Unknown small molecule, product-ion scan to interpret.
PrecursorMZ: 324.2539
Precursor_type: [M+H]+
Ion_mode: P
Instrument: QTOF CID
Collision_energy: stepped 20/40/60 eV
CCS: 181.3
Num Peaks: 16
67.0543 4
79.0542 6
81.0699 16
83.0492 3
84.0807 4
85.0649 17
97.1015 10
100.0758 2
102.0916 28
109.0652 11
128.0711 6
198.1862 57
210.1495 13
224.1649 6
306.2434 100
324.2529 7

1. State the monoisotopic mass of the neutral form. 323.2460
2. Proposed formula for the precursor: C19H34NO3+
3. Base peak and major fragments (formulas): 306.2434 C19H32NO2+, 198.1862 C12H24NO+, 102.0916 C5H12NO+, 85.0649 C5H9O+, 81.0699 C6H9+
4. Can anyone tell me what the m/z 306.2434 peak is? C19H32NO2+
5. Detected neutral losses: H2O (water) to 306.2434
6. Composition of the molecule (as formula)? C19H33NO3
7. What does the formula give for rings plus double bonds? 4
8. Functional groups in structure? amide, alcohol
9. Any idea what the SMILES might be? C1CCCC1(O)CC(=O)N(CC1CCCO1)C1CCC(C)CC1
